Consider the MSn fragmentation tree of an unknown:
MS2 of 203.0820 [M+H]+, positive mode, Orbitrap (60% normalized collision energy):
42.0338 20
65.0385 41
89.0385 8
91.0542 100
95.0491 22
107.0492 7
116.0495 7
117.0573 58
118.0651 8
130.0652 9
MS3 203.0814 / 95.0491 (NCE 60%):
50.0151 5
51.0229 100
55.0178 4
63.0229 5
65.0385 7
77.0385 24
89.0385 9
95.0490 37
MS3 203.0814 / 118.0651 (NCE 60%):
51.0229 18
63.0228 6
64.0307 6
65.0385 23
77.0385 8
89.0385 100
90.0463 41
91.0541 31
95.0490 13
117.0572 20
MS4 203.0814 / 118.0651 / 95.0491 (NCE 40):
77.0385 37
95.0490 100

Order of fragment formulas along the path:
C11H11N2O2+, minus C5H4N2O gives C6H7O+
Assigned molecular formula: C11H10N2O2
Record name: 4-(3-methyl-1H-pyrazol-1-yl)benzoic acid
Give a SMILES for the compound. Cc1ccn(-c2ccc(C(=O)O)cc2)n1
